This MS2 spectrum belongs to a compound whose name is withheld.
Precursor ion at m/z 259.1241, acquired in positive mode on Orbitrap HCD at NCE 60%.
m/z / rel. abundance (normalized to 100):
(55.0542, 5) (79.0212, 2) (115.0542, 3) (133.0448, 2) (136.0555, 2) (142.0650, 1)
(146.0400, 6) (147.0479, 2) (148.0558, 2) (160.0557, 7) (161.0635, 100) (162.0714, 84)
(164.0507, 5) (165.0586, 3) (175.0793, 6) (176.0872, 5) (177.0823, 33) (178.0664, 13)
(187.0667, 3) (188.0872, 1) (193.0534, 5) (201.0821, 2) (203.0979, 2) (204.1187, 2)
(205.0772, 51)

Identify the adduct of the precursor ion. [M+H]+. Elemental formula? C15H15FN2O. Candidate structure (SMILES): Cc1cc(C(=O)NCC2CC2)c2ccc(F)cc2n1.
